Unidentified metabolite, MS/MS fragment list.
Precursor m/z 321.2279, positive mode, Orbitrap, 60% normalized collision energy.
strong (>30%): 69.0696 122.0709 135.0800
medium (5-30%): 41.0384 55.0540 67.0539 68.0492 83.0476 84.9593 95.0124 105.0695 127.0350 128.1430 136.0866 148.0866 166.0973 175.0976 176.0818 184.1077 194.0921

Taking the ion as [M+H]+, the neutral mass is 321.2279 - 1.0073 = 320.2206 Da.
Only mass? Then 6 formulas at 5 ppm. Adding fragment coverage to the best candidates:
C12H29ClN8 +0.8 ppm, 49%
C17H28N4O2 -1.9 ppm, 95%
C16H32O6 +2.3 ppm, 33%
C10H25FN10O +2.9 ppm, 43%
C10H28N10S -4.0 ppm, 51%
C10H28N10S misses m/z 135.0800; C17H28N4O2 gets it as C9H11O+.
C17H28N4O2 is favoured by the fragmentation data (-1.9 ppm; RDBE 6).
Interpretation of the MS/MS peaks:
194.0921 C9H12N3O2+, loss of C8H17N
166.0973 C8H12N3O+, loss of C9H17NO
135.0800 C9H11O+, loss of C8H18N4O
122.0709 C6H8N3+, loss of C11H21NO2
69.0696 C5H9+, loss of C12H20N4O2
68.0492 C4H6N+, loss of C13H23N3O2
55.0540 C4H7+, loss of C13H22N4O2
We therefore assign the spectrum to O=C(Cc1nc(C2CCOCC2)n[nH]1)NCCCC1CCCC1, a compound of formula C17H28N4O2.
